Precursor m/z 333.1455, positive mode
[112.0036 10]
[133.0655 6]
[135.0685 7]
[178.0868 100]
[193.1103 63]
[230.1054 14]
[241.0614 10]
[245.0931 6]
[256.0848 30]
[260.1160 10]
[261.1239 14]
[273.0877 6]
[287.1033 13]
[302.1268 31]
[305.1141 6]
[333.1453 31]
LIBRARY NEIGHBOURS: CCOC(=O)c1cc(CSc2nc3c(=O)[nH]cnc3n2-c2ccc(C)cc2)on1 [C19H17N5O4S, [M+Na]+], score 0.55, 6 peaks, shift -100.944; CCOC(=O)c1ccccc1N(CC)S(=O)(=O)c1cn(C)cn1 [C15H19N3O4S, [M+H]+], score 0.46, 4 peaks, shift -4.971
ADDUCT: [M+H]+
FORMULA: C17H20N2O5
PRECURSOR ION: C17H21N2O5+
FRAGMENTS: 302.1268 C16H18N2O4+; 193.1103 C11H15NO2+; 178.0868 C10H12NO2+
SMILES: CCOc1nc(C(=O)N2CCCc3cc(OC)cc(OC)c32)co1
INSTRUMENT: Bruker timsTOF Pro 2
COLLISION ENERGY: 20/40/60 eV combined
CCS: 176.7
